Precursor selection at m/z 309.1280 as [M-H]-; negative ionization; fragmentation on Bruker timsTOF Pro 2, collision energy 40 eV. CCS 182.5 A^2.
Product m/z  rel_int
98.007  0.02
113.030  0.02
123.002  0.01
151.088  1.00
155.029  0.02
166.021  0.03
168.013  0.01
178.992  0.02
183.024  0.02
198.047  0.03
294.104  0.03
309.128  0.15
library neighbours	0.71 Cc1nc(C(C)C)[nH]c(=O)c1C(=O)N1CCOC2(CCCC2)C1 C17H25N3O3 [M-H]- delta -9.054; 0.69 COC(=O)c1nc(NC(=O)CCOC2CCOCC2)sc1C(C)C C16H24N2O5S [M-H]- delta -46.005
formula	C15H22N2O3S
name	methyl 2-(1-methylcyclopentaneamido)-5-(propan-2-yl)-1,3-thiazole-4-carboxylate
smiles	COC(=O)c1nc(NC(=O)C2(C)CCCC2)sc1C(C)C
